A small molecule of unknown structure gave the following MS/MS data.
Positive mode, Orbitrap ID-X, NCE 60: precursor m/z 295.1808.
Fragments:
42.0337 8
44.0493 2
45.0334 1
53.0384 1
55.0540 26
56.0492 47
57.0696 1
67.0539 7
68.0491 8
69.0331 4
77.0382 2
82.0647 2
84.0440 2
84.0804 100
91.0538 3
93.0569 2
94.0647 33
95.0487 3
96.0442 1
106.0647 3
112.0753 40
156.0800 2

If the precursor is [M+H]+, then M = 295.1808 - 1.0073 = 294.1735 Da.
6 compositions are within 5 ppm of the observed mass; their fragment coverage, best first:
C19H22N2O +1.1 ppm, 99%
C16H23FN2O2 -2.8 ppm, 99%
C9H20F2N8O +2.4 ppm, 97%
C11H26N4O3S +3.3 ppm, 84%
Result: C19H22N2O (+1.1 ppm, RDBE 10). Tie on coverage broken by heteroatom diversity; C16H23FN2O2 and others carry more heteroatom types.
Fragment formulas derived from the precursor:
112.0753 C6H10NO+, loss of C13H13N
94.0647 C6H8N+, loss of C13H15NO
84.0804 C5H10N+, loss of C14H13NO; tetrahydropyridinium (piperidine type)
68.0491 C4H6N+, loss of C15H17NO
56.0492 C3H6N+, loss of C16H17NO
55.0540 C4H7+, loss of C15H16N2O
42.0337 C2H4N+, loss of C17H19NO
Everything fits N-(2-benzylphenyl)piperidine-4-carboxamide, C19H22N2O, SMILES O=C(Nc1ccccc1Cc1ccccc1)C1CCNCC1.
